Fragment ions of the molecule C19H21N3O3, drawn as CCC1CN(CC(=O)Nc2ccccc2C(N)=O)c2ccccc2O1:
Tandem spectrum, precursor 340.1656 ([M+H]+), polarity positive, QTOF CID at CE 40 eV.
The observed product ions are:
ProductMz:
120.045,122.060,134.061,147.069,160.077,161.084,163.100,176.107
norm. int.:
5,4,16,11,2,4,9,100
assignment:
C7H6NO+,C7H8NO+,C8H8NO+,C9H9NO+,C10H10NO+,C10H11NO+,C10H13NO+,C11H14NO+
Ion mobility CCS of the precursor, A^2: 185.2
